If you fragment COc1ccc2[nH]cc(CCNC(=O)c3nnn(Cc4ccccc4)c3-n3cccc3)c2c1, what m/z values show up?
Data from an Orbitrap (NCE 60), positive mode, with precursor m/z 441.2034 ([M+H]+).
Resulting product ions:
>30% at m/z 91.0539 [C7H7+] / 159.0675 / 174.0911 [C11H12NO+].
5-30% at m/z 131.0726 [C9H9N+] / 143.0726 [C10H9N+] / 144.0805 [C10H10N+] / 160.0753 [C10H10NO+] / 168.0805 / 173.0833.
<5% at m/z 117.0695 / 158.0596 [C10H8NO+] / 195.0914.
